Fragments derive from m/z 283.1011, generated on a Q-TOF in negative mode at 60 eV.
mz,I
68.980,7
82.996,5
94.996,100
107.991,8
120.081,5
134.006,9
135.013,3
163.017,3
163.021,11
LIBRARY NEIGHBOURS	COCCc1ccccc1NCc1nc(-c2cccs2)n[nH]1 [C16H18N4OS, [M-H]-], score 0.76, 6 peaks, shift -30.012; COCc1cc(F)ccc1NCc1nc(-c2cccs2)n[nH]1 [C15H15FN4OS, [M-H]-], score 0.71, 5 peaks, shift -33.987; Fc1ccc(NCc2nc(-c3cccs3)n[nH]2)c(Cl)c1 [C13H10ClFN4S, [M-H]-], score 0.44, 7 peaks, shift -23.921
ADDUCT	[M-H]-
CANDIDATE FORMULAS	C7H20N6O2S2 (-1.9 ppm), C9H21ClN4O2S (+3.5 ppm), C15H16N4S (-4.2 ppm), C10H19F2N2O3P (-6.2 ppm), C13H23Cl2FO (-9.2 ppm); 32 CHNOPSFCl formulas within 10 ppm
FORMULA	C15H16N4S
PRECURSOR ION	C15H15N4S-
SMILES	Cc1ccc(C)c(NCc2nc(-c3cccs3)n[nH]2)c1
